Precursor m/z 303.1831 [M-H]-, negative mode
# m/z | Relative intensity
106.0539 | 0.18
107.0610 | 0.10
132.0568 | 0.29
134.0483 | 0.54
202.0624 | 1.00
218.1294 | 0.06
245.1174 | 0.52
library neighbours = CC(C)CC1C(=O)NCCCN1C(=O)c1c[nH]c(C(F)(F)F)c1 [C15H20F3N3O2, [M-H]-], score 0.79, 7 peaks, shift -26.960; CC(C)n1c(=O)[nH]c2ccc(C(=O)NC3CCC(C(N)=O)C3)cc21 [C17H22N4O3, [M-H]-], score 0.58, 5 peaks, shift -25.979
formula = C16H24N4O2
fragments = 245.1174 C13H15N3O2-, 218.1294 C12H16N3O-, 202.0624 C10H8N3O2-, 134.0483 C7H6N2O-, 132.0568 C7H6N3-, 107.0610 C6H7N2-, 106.0539 C6H6N2-
smiles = CC(C)CC1C(=O)NCCCN1C(=O)c1c[nH]c(C2CC2)n1
name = 4-(2-cyclopropyl-1H-imidazole-4-carbonyl)-3-(2-methylpropyl)-1,4-diazepan-2-one
instrument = Bruker timsTOF Pro 2
collision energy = 40 eV
ccs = 177.0
